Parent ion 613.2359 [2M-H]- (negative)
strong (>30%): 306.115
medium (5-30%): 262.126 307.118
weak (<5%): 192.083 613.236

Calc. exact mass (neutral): 307.1220. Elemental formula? C16H18FNO4. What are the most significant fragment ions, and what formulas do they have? 306.115 C16H17FNO4-; 192.083 C11H11FNO-. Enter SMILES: C1CCC1(O)CC(=O)N1CCc2cc(F)c(C(=O)O)cc2C1. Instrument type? Bruker timsTOF Pro 2. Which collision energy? 20 eV. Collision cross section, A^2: 235.8.
